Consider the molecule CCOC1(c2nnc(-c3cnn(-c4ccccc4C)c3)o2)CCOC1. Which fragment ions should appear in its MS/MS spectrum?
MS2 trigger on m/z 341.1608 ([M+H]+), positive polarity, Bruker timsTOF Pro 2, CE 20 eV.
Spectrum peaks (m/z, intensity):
BEGIN PEAKS
    {87.045, 7.3}
    {115.076, 25.3}
    {183.080, 9.7}
    {225.078, 100.0}
    {227.094, 14.3}
    {267.125, 11.1}
    {295.119, 36.6}
    {313.130, 7.9}
    {341.161, 82.3}
END PEAKS
Ion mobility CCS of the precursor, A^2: 188.4
